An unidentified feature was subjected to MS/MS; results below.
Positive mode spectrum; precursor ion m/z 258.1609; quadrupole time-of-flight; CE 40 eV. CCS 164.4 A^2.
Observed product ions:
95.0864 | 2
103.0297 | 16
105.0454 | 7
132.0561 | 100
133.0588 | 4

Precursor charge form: [M+H]+
Formula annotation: C15H19N3O
SMILES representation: c1cc(C#N)nc(N2CCC3(CCOCC3)C2C)c1
